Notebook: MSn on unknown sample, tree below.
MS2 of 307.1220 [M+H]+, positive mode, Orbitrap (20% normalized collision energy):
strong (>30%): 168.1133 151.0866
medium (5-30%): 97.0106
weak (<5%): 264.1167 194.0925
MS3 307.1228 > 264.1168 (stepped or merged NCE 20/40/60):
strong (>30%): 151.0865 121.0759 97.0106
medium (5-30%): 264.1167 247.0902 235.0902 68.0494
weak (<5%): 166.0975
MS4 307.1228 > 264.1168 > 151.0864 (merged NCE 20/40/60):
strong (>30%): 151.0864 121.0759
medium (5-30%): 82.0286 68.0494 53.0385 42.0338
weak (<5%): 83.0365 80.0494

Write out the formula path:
C14H19N4O2S+ -(CHNO)-> C13H18N3OS+ -(C5H7NS)-> C8H11N2O+
Q: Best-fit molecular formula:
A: C14H18N4O2S
Q: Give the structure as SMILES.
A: Cn1nc(CNC(=O)NCc2cccs2)c2c1CCOC2
